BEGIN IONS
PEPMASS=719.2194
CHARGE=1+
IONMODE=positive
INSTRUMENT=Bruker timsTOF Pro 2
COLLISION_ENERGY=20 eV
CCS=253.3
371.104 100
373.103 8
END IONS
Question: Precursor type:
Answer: [2M+Na]+
Question: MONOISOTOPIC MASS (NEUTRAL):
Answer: 348.1144
Question: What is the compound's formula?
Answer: C17H20N2O4S
